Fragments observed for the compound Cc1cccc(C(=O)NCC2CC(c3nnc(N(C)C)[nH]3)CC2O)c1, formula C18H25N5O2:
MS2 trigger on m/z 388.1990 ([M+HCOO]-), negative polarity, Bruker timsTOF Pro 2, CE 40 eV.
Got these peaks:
134.0614	46	C8H8NO-
177.1144	28	C9H13N4-
189.1143	29	C10H13N4-
205.1099	50	C10H13N4O-
207.1248	21	C10H15N4O-
324.1833	100	C18H22N5O-
342.1931	50	C18H24N5O2-
CCS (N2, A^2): 198.0
